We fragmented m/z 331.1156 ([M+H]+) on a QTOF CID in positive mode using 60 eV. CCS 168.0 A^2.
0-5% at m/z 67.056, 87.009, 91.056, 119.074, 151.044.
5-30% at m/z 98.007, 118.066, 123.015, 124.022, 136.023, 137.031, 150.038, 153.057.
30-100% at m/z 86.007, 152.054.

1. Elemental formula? C14H22N2O3S2
2. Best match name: rac-(1R,2R)-1-(methoxymethyl)-2-methyl-N-[1-(1,3-thiazol-2-yl)cyclopentyl]cyclopropane-1-sulfonamide
3. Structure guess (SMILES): COCC1(S(=O)(=O)NC2(c3nccs3)CCCC2)CC1C
